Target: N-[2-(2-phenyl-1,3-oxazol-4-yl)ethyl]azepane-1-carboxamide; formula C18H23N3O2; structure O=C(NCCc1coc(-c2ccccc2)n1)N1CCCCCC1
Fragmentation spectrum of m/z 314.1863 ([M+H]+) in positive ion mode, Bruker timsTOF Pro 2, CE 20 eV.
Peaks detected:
|idx|mass/charge|relative abundance|assignment|
|:---|:---|:---|:---|
|1|100.112|147|C6H14N+|
|2|126.092|64|C7H12NO+|
|3|172.076|67|C11H10NO+|
|4|215.082|999|C12H11N2O2+|
|5|314.187|196|C18H24N3O2+|
CCS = 173.3
